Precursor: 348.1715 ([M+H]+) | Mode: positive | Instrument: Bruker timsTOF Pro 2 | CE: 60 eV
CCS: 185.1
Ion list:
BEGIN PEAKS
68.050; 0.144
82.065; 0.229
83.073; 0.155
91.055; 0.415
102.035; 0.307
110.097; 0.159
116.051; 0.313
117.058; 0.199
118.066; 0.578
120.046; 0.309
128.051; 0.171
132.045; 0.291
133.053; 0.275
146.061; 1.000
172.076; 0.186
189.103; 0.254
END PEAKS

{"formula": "C21H21N3O2", "groups": "tertiary amine; nitrile; benzene ring; piperidine", "smiles": "N#Cc1cccc(OCCN2CCCC(c3nc4ccccc4o3)C2)c1"}
